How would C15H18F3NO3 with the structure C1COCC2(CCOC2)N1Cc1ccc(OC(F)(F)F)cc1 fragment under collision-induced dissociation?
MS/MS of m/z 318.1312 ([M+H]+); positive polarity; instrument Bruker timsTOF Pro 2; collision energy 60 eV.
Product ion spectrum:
peak_mz	Intensity (%)
68.9950	56
78.0468	2
83.0295	18
89.0389	2
109.0456	93
127.0367	6
175.0374	100
Ion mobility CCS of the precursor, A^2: 169.1
